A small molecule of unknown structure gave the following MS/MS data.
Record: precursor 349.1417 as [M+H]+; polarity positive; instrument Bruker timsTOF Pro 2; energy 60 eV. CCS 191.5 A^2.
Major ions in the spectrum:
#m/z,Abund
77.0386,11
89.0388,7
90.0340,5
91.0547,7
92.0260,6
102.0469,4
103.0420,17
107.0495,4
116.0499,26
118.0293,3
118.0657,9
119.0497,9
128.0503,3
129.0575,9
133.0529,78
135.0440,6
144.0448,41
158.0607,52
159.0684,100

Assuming [M+H]+, what neutral mass results? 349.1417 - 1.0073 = 348.1344 Da.
83 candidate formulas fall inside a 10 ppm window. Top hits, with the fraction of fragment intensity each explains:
C15H17FN6O3 -0.6 ppm, 100%
C16H21N4O3P -2.0 ppm, 100%
C17H21ClN4O2 -2.5 ppm, 100%
C18H16N6O2 +2.7 ppm, 100%
Parsimony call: C18H16N6O2 (+2.7 ppm, RDBE 14) beats C15H17FN6O3, which covers the fragments equally but needs more heteroatom kinds.
The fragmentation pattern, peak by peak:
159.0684 C8H7N4+, loss of C10H10N2O2
144.0448 C9H6NO+, loss of C9H11N5O
107.0495 C7H7O+, loss of C11H10N6O
91.0547 C7H7+, loss of C11H10N6O2
89.0388 C7H5+, loss of C11H12N6O2
77.0386 C6H5+, loss of C12H12N6O2; phenyl
Verdict: O(C)c1ccc(-c2nc(Cn3nnc(-c4ccc(C)cc4)n3)no2)cc1 (formula C18H16N6O2).
